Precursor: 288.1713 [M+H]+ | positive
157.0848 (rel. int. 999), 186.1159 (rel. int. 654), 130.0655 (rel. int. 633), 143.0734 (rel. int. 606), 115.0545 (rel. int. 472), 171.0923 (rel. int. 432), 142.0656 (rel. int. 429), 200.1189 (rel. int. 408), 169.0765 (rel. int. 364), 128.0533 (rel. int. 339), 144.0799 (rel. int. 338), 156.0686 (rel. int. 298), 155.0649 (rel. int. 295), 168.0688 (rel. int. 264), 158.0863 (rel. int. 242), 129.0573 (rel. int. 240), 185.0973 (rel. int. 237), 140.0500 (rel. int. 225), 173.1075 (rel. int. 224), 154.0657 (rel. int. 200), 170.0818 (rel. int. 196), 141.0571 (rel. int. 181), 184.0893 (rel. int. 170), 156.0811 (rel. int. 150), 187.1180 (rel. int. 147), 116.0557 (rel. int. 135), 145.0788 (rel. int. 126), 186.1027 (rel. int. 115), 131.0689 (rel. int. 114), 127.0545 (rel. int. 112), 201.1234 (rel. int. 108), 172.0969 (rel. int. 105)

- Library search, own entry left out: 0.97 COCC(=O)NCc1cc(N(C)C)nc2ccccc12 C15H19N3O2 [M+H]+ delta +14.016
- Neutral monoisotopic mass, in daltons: 287.1634
- Which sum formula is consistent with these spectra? C16H21N3O2
- Annotate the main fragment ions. 186.1159 C12H14N2+, 143.0734 C10H9N+, 130.0655 C9H8N+
- Deduced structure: CCOCC(=O)NCc1cc(N(C)C)nc2ccccc12
- Instrument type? Bruker timsTOF Pro 2
- Which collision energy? 60 eV
- CCS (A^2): 171.4
